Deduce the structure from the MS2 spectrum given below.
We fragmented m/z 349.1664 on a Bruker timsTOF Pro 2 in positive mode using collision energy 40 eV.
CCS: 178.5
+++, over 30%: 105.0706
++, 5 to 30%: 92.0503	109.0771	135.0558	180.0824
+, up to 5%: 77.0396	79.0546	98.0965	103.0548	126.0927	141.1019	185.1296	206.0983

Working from [M+H]+: M = 349.1664 - 1.0073 = 348.1591 Da.
Formula: C20H20N4O2, +1.4 ppm, RDBE 13 (one of 62 candidates at 10 ppm).
Sub-formulas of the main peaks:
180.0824 C13H10N+, loss of C7H11N3O2
135.0558 C7H7N2O+, loss of C13H14N2O
109.0771 C6H9N2+, loss of C14H12N2O2
105.0706 C8H9+, loss of C12H12N4O2
92.0503 C6H6N+, loss of C14H15N3O2
Candidate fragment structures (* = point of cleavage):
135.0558 *C(=O)NCc1ccccn1
109.0771 *NCc1ccccn1
105.0706 *Cc1ccc(C)cc1
92.0503 *Cc1ccccn1
Record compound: 3-{1-[(4-methylphenyl)methyl]-2-oxo-1,2-dihydropyridin-3-yl}-1-[(pyridin-2-yl)methyl]urea [C20H20N4O2] Cc1ccc(Cn2cccc(NC(=O)NCc3ccccn3)c2=O)cc1
